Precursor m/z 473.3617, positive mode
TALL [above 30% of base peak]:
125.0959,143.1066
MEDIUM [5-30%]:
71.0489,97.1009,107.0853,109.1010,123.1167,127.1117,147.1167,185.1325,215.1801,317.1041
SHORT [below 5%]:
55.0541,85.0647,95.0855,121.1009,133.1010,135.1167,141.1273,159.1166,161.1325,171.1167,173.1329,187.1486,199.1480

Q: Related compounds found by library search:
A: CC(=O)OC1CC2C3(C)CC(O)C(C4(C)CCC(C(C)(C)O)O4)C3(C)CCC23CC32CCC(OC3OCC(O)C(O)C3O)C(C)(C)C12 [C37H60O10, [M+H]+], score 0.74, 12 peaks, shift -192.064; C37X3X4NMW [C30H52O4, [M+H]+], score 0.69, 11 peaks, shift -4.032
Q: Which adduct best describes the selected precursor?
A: [M+H-H2O]+
Q: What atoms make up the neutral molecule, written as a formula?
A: C30H50O5
Q: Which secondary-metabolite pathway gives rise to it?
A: Terpenoids / Triterpenoids
Q: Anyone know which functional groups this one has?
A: alcohol, steroid-type tetracycle
Q: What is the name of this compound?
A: Cycloastragenol
Q: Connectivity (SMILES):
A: CC(C)(O)C1CCC(C)(C2C(O)CC3(C)C4CC(O)C5C(C)(C)C(O)CCC56CC46CCC23C)O1
Q: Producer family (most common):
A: Fabaceae
Q: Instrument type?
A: Orbitrap ID-X
Q: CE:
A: NCE 30
